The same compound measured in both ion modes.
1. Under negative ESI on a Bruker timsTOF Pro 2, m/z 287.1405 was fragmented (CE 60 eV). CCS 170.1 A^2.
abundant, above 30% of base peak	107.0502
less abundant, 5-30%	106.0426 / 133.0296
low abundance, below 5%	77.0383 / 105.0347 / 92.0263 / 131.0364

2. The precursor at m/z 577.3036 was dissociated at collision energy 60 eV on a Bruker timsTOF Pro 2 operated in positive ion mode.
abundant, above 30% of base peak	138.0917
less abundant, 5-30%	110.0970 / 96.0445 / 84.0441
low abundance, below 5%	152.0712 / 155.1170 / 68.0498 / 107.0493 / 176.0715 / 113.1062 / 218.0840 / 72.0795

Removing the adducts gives 288.1478 from 287.1405 as [M-H]-, 288.1482 from 577.3036 as [2M+H]+.
{"formula": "C16H20N2O3", "fragments": "from the [2M+H]+ precursor, 152.0712 C8H10NO2+; 138.0917 C8H12NO+; 110.0970 C7H12N+; 96.0445 C5H6NO+; 84.0441 C4H6NO+", "smiles": "CC1CC1N1CC(NC(=O)Cc2ccccc2O)CC1=O", "name": "2-(2-hydroxyphenyl)-N-[1-(2-methylcyclopropyl)-5-oxopyrrolidin-3-yl]acetamide"}
